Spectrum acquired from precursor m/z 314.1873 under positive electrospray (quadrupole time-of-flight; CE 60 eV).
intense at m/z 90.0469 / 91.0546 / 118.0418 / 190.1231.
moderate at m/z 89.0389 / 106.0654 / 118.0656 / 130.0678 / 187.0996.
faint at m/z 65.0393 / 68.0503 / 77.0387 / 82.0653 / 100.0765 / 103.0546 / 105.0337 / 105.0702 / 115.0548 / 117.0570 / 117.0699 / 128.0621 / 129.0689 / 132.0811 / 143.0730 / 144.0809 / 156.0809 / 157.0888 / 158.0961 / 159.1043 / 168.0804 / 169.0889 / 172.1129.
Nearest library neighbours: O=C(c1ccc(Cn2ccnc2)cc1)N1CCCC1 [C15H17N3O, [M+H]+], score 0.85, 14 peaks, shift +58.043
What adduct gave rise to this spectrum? [M+H]+
Exact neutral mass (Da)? 313.1790
Suggest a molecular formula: C18H23N3O2
Resolved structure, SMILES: Cc1cc(C)n(Cc2ccc(C(=O)N3CCC(CO)C3)cc2)n1
